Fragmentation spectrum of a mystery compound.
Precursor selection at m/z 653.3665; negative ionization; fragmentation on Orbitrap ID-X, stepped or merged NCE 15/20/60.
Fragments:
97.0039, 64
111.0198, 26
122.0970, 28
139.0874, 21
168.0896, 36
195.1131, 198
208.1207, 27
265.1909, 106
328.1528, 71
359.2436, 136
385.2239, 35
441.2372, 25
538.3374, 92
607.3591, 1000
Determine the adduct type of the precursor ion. [M+HCOO]-
Monoisotopic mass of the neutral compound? 608.3686
Formula, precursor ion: C34H49N6O7-
What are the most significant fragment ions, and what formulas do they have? 607.3591 C33H47N6O5-, 538.3374 C30H44N5O4-, 385.2239 C21H29N4O3-, 265.1909 C15H25N2O2-, 195.1131 C10H15N2O2-
Which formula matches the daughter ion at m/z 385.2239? C21H29N4O3-
What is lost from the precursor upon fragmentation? CH2O2 (formic acid from the adduct) to 607.3591
Molecular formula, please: C33H48N6O5
How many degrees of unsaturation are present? 13
Present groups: amide; primary amine; benzene ring; piperidine
Compound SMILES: CCC(C)C(NC(=O)C(CC1CCCCC1)NC(=O)c1ccno1)C(=O)NCc1cccc(C(=O)N2CCC(CN)CC2)c1
